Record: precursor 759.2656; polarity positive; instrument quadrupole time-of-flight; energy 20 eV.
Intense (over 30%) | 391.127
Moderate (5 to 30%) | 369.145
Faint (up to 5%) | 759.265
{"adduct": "[2M+Na]+", "formula": "C20H20N2O5"}
